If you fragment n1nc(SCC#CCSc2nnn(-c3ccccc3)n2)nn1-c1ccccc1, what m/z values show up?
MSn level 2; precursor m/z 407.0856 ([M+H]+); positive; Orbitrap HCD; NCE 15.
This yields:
57.987 [4]; 98.006 [100]; 114.967 [4] C4H3S2+; 116.016 [8]; 117.057 [6]; 129.978 [12]; 170.084 [8]; 200.040 [10]; 201.048 [12]; 233.020 [4]; 234.028 [5]; 261.026 [11] C11H9N4S2+
